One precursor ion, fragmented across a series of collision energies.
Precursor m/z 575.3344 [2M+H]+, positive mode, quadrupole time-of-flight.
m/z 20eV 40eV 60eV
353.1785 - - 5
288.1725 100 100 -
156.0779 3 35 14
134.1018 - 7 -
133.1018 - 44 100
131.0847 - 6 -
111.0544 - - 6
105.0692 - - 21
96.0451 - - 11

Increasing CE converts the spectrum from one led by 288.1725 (C16H22N3O2+) to one led by 133.1018 (C10H13+).
Fragments	288.1725 C16H22N3O2+; 156.0779 C6H10N3O2+; 133.1018 C10H13+; 105.0692 C8H9+; 96.0451 C5H6NO+
Formula	C16H21N3O2
Smiles	Cc1cc(C)cc(C(C)NC(=O)NCc2cc(C)no2)c1
